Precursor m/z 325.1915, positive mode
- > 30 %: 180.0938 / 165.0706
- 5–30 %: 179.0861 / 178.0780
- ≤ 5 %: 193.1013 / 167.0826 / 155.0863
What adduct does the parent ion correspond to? [M+H]+
Best-fit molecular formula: C20H24N2O2
For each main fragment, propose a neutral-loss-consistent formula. 180.0938 C14H12+; 179.0861 C14H11+; 178.0780 C14H10+
Notes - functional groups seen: alcohol; urea; benzene ring
Propose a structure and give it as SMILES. Cc1cccc(C(NC(=O)N2CCC2CO)c2cccc(C)c2)c1
Which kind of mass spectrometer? Bruker timsTOF Pro 2
Collision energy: 60 eV
Collision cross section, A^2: 186.1
